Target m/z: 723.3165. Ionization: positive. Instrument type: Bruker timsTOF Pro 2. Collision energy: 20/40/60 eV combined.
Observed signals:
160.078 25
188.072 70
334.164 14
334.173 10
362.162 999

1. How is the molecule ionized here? [2M+H]+
2. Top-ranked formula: C20H19N5O2
3. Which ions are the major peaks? 362.162 C20H20N5O2+, 188.072 C11H10NO2+
4. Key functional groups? amide; lactam; benzene ring
5. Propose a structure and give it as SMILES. CC1(C)C(=O)Nc2ccc(C(=O)Nc3ccc(-c4nc(C)n[nH]4)cc3)cc21
